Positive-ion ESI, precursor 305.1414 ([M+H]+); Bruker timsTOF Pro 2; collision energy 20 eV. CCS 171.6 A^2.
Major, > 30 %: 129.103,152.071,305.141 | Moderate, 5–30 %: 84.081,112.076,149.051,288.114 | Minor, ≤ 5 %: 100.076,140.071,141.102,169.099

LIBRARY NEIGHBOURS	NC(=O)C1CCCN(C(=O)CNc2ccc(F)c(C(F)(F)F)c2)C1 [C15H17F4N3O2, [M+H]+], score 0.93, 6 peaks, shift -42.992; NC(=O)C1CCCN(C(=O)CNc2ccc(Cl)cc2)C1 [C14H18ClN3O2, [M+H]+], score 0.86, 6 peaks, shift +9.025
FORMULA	C15H17FN4O2
FRAGMENTS	288.114 C15H15FN3O2+, 152.071 C8H10NO2+, 149.051 C8H6FN2+, 129.103 C6H13N2O+, 112.076 C6H10NO+
NEUTRAL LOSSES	H3N (ammonia) to 288.114
GROUPS	amide, aniline nitrogen, nitrile, benzene ring, piperidine, aryl fluoride
SMILES	N#Cc1cc(NCC(=O)N2CCCC(C(N)=O)C2)ccc1F
